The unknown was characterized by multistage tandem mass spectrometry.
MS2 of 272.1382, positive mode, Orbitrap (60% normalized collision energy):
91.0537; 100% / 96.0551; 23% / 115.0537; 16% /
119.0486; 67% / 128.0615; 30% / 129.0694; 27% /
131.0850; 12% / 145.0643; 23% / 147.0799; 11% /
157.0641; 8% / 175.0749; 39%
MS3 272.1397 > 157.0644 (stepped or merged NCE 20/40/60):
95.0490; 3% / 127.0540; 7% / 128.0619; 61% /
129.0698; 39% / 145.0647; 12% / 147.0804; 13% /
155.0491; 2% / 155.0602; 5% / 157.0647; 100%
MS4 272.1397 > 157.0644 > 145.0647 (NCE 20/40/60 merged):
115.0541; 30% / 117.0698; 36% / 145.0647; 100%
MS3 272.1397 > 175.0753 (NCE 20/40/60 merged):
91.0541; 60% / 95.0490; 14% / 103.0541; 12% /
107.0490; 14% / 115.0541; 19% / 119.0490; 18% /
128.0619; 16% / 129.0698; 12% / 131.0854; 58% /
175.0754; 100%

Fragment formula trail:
C15H18N3O2+ -(C4H9N3O)-> C11H9O+ -(C)-> C10H9O+
C15H18N3O2+ -(C4H7N3)-> C11H11O2+
How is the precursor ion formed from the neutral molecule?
[M+H]+
Suggest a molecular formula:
C15H17N3O2
Proposed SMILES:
Cn1cc(NC(=O)c2cccc(C3CCOC3)c2)cn1
